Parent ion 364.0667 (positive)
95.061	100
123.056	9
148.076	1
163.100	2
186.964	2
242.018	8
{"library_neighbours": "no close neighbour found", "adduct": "[M+H]+", "formula": "C16H18BrN3O2", "smiles": "Cn1ccc(CC(=O)N2CC(C)(C)Oc3cc(Br)ccc32)n1", "instrument": "Bruker timsTOF Pro 2", "collision_energy": "40 eV", "ccs": "180.2"}
